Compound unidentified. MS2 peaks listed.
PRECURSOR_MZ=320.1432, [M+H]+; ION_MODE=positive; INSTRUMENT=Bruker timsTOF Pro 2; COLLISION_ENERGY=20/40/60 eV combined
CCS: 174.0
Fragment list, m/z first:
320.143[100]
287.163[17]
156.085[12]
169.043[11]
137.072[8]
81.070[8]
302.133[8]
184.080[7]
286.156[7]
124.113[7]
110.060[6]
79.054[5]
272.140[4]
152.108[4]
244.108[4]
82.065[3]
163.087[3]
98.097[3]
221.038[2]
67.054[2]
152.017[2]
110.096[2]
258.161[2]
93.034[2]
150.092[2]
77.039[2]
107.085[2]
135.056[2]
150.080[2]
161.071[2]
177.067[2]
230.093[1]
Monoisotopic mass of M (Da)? 319.1354. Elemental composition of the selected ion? C16H22N3O2S+. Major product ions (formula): 302.133 C16H20N3OS+; 184.080 C9H14NOS+; 169.043 C7H9N2OS+; 156.085 C8H14NS+; 137.072 C7H9N2O+; 124.113 C8H14N+; 110.060 C6H8NO+; 81.070 C6H9+. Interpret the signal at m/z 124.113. C8H14N+. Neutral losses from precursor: H2O (water) to 302.133. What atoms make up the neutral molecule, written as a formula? C16H21N3O2S. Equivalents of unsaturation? 8. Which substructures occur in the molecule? lactam; thioether; pyrimidine. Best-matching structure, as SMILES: C1CC1c1cc(O)nc(SC2CC3CCCCC3NC2=O)n1. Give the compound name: 3-[(4-cyclopropyl-6-hydroxypyrimidin-2-yl)sulfanyl]-decahydroquinolin-2-one.
